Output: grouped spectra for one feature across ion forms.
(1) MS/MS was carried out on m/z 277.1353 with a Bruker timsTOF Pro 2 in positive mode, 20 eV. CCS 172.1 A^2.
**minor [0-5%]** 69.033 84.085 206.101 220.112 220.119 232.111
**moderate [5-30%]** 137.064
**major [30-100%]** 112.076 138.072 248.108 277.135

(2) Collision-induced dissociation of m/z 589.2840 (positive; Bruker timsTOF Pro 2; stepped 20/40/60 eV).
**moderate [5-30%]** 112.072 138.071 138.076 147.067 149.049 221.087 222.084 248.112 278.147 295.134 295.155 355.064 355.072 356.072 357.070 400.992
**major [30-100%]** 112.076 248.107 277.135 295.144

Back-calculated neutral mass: 294.1386 from 277.1353 as [M+H-H2O]+, 294.1384 from 589.2840 as [2M+H]+.
Formula: C15H19FN2O3
Which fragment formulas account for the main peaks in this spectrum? from the [2M+H]+ precursor, 277.135 C15H18FN2O2+; 138.071 C8H9FN+; 112.076 C6H10NO+
Q: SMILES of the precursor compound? CC1(C(=O)NCc2ccc(CO)c(F)c2)CCC(=O)NC1
